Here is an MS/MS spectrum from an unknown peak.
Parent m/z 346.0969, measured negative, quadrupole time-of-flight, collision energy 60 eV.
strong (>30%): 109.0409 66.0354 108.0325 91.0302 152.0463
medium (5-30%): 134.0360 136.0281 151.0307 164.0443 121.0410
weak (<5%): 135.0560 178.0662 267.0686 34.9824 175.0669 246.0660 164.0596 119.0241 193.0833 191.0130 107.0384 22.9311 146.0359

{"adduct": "[M-H]-", "neutral_mass": "347.1037", "precursor_ion": "C17H17ClN3O3-", "fragments": "152.0463 C6H6N3O2-, 134.0360 C6H4N3O-, 109.0409 C5H5N2O-, 91.0302 C5H3N2-, 66.0354 C4H4N-", "formula": "C17H18ClN3O3", "rdbe": "10", "groups": "amide; alcohol; benzene ring; pyrrolidine; aryl chloride", "name": "5-[(3R,4S)-3-(4-chlorophenyl)-4-(hydroxymethyl)pyrrolidine-1-carbonyl]-1H-pyrrole-3-carboxamide", "smiles": "NC(=O)c1c[nH]c(C(=O)N2CC(CO)C(c3ccc(Cl)cc3)C2)c1"}
